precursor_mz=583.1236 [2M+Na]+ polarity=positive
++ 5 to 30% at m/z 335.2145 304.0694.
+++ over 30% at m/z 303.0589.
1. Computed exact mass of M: 280.0682
2. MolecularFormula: C13H13FN2O2S
3. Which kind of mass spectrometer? Bruker timsTOF Pro 2
4. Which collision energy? 40 eV
5. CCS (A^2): 224.3
